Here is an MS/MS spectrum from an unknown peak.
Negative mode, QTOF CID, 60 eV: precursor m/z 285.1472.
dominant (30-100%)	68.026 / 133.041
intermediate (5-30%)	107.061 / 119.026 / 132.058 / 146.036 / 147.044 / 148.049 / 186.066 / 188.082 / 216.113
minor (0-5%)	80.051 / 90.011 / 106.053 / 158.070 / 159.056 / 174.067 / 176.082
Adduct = [M-H]-
Neutral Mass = 286.1542
Precursor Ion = C14H17N6O-
Fragments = 216.113 C12H14N3O-; 188.082 C10H10N3O-; 146.036 C7H4N3O-; 133.041 C7H5N2O-; 132.058 C7H6N3-; 119.026 C6H3N2O-; 107.061 C6H7N2-; 68.026 C2H2N3-
Formula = C14H18N6O
Rdbe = 9
Groups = amide; pyrrolidine; pyrazole
Smiles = O=C(c1c[nH]nc1C1CC1)N1CCCC1Cn1ccnn1
